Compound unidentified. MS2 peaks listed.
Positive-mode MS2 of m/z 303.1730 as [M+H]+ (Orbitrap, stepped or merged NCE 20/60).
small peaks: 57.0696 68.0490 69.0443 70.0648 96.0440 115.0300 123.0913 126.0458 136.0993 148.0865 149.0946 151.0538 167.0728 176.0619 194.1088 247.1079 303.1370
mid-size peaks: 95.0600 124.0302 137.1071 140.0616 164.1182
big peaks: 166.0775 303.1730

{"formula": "C15H19FN6", "smiles": "CC(C)c1nccc(N2CCN(c3ncc(F)cn3)CC2)n1"}
